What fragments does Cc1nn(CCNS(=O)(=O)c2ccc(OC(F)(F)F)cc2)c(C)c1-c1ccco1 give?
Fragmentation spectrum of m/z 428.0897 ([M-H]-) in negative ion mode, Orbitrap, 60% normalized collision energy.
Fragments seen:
productMz 84.9900; intensity 27 | productMz 115.0547; intensity 20 | productMz 117.0451; intensity 30 | productMz 131.0607; intensity 87 | productMz 133.0764; intensity 380 | productMz 143.0607; intensity 60 | productMz 146.0478; intensity 80 | productMz 159.0556; intensity 85 | productMz 161.0711; intensity 1000 | productMz 239.9938; intensity 22
